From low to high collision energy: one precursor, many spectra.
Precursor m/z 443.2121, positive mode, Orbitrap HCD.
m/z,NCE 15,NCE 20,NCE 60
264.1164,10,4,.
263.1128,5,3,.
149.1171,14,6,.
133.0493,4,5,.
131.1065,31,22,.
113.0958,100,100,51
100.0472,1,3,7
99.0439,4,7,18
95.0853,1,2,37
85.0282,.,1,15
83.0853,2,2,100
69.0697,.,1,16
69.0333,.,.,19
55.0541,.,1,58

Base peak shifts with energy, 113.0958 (C7H13O+) first, then 83.0853 (C6H11+) at the top of the ramp.
PRECURSOR_TYPE:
[M+H]+
Fragmentation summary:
149.1171 C7H17O3+, 131.1065 C7H15O2+, 113.0958 C7H13O+, 99.0439 C5H7O2+, 95.0853 C7H11+, 85.0282 C4H5O2+, 83.0853 C6H11+, 69.0697 C5H9+
Chemical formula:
C18H34O12
Is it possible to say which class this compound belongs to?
Fatty acyl glycosides
Inferred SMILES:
CC(C)C(O)(CO)CCOC1OC(COC2OCC(O)(CO)C2O)C(O)C(O)C1O
